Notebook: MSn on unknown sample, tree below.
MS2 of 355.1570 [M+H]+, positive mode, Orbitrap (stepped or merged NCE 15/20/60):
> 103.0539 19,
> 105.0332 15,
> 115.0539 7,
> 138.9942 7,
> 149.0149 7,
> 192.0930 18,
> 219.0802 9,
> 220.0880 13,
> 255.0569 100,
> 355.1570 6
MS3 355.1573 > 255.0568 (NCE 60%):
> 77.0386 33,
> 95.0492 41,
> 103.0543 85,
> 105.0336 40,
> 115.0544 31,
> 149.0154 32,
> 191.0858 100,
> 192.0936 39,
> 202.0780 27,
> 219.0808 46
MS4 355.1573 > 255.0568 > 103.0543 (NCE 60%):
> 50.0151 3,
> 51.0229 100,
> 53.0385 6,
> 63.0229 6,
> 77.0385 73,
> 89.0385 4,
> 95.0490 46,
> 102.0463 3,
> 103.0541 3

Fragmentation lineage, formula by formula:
C21H24ClN2O+ -(C5H12N2)-> C16H12ClO+ -(C8H5ClO)-> C8H7+
Q: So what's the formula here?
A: C21H23ClN2O
Q: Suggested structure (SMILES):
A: CN1CCN(C2=C(c3ccccc3)CCOc3cc(Cl)ccc32)CC1
